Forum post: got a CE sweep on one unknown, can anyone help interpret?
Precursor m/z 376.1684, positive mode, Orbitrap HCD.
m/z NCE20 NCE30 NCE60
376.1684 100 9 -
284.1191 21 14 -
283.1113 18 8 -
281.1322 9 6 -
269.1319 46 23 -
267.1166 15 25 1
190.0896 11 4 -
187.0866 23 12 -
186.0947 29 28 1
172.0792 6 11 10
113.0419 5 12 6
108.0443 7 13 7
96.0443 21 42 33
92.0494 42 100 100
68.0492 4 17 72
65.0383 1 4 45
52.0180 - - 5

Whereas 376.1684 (C19H26N3O3S+) is the most intense fragment under gentle conditions, 92.0494 (C6H6N+) prevails under harsh ones.
adduct	[M+H]+
fragments	283.1113 C13H19N2O3S+, 267.1166 C13H19N2O2S+, 190.0896 C8H16NO2S+, 187.0866 C11H11N2O+, 172.0792 C8H14NOS+, 108.0443 C6H6NO+, 96.0443 C5H6NO+, 92.0494 C6H6N+
formula	C19H25N3O3S
smiles	Cc1nocc1CN1CCOC2(CCS(=O)(=Nc3ccccc3)CC2)C1
